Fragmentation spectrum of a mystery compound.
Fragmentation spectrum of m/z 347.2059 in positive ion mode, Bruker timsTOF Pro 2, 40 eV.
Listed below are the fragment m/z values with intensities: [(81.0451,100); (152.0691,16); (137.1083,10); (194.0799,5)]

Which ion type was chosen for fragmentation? [M+H]+
Provide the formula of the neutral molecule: C16H25F3N4O
Please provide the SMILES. CC(=O)N1CC(NCc2cnn(C(C)(C)C)c2)CCC1C(F)(F)F
